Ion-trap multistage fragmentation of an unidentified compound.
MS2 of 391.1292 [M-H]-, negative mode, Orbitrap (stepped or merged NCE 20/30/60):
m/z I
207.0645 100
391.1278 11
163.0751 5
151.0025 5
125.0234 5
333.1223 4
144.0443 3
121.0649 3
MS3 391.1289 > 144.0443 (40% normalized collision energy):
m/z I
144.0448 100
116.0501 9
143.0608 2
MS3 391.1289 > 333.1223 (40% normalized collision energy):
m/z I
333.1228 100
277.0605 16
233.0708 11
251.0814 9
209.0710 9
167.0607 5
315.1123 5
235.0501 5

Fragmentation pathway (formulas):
C22H19N2O5- -(C2H2O2)-> C20H17N2O3-
Elemental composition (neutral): C22H20N2O5. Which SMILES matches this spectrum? CC1(C)CC(=O)c2c(O)cc(OCC(=O)Nc3cccc4ncccc34)cc2O1.
